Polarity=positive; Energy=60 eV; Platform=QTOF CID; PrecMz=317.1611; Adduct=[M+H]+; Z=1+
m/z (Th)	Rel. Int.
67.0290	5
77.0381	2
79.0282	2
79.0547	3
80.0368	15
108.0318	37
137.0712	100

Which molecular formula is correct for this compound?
C16H20N4O3
Annotated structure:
CCCc1cc(C(=O)Nc2ccc(NC(=O)COC)cc2)[nH]n1
